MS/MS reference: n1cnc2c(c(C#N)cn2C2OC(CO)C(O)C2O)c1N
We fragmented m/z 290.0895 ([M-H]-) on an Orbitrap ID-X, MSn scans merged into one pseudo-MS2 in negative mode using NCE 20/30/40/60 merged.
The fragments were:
290.0886 15 C12H12N5O4-
158.0470 100 C7H4N5-
131.0361 9 C6H3N4-
116.0252 34 C6H2N3-
104.0253 3
89.0144 7
77.0144 11
65.0143 8
50.0034 3
